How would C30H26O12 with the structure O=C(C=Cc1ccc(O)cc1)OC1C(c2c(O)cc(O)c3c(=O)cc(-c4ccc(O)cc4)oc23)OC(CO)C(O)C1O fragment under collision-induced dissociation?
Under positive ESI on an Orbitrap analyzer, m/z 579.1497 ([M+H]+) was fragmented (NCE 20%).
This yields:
579.1501   1.00 = C30H27O12+
147.0436   0.34 = C9H7O2+
433.1135   0.11 = C21H21O10+
459.1075   0.07 = C26H19O8+
271.0603   0.07 = C15H11O5+
415.1025   0.07 = C21H19O9+
313.0706   0.05 = C17H13O6+
309.0974   0.03 = C15H17O7+
295.0610   0.03 = C17H11O5+
397.0903   0.03 = C21H17O8+
